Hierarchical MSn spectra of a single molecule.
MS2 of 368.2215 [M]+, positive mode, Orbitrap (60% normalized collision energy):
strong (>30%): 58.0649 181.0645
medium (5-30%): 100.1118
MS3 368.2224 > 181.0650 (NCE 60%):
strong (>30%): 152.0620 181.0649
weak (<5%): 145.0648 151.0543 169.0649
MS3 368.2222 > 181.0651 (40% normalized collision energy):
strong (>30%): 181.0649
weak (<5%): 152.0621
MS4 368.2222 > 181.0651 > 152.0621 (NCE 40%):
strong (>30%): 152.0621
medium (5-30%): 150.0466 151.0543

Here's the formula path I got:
C23H30NO3+ -(C10H21NO2)-> C13H9O+ -(CHO)-> C12H8+
Q: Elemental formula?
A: C23H30NO3+
Q: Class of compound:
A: Organoheterocyclic compounds > Benzopyrans > 1-benzopyrans
Q: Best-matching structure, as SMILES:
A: c12ccccc1Oc1ccccc1C2C(=O)OCC[N+](C)(C(C)C)C(C)C
Q: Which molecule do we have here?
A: propantheline
